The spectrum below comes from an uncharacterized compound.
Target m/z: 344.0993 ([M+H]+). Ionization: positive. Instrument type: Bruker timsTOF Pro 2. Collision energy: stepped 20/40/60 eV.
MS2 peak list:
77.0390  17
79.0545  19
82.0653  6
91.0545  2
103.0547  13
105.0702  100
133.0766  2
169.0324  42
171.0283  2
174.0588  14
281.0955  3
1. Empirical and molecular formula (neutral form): C15H21NO4S2
2. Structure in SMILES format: Cc1ccc(S(=O)(=O)N(C2CC2)C2CCS(=O)(=O)C2)c(C)c1
